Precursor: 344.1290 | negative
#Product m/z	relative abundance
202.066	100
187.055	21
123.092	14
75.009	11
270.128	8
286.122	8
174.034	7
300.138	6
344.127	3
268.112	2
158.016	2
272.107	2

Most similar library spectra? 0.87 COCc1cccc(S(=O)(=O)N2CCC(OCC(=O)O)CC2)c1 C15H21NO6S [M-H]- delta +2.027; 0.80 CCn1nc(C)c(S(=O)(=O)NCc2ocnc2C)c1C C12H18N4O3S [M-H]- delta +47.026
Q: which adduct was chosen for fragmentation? [M-H]-
Monoisotopic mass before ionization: 345.1358
Candidate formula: C14H23N3O5S
What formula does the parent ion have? C14H22N3O5S-
Seeing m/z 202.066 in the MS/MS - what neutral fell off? C7H10O3
Count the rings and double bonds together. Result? 5
Can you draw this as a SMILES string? CCn1nc(C)c(S(=O)(=O)N2CCC(OCC(=O)O)CC2)c1C
MS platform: Bruker timsTOF Pro 2
CE: 40 eV
Collision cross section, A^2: 185.7
